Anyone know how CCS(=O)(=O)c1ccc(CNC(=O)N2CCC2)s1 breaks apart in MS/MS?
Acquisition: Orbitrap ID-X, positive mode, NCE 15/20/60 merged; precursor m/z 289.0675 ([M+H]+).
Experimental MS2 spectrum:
(41.038,4.5) C3H5+,(44.049,22.9) C2H6N+,(56.013,51.2) C2H2NO+,(58.065,9.4) C3H8N+,(58.995,4.4),(77.005,13.9) C2H5OS+,(84.044,100.0) C4H6NO+,(85.010,13.3) C4H5S+,(113.005,50.1),(113.071,82.4) C5H9N2O+,(177.004,5.0) C6H9O2S2+,(189.004,8.8) C7H9O2S2+,(220.088,8.3),(224.034,2.9),(289.068,26.0) C11H17N2O3S2+
